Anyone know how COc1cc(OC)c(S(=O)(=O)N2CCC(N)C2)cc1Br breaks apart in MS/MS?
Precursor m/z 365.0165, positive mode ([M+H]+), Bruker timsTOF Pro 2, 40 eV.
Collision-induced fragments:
above 30% of base peak	108.0577	149.0384	154.9498	184.9603	199.9477	215.9780	230.9656
5-30%	78.0468	83.0609	124.0521	136.0521	156.9648	169.9367	186.9755	202.9703	214.9715
Ion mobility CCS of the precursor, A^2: 177.5
